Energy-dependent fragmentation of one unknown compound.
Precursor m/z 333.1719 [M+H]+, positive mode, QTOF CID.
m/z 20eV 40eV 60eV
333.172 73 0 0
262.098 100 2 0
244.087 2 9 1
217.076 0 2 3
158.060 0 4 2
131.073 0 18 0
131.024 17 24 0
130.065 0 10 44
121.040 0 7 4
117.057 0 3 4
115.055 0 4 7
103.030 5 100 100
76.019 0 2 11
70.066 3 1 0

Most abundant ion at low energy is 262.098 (C16H12N3O+); at high energy it is 103.030 (C6H3N2+).
1. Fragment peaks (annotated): 262.098 C16H12N3O+; 131.073 C9H9N+; 131.024 C7H3N2O+; 130.065 C9H8N+; 103.030 C6H3N2+; 76.019 C5H2N+
2. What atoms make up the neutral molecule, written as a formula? C20H20N4O
3. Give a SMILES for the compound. N#Cc1ccc(C(=O)N2CCc3c(CN4CCCC4)cccc32)nc1
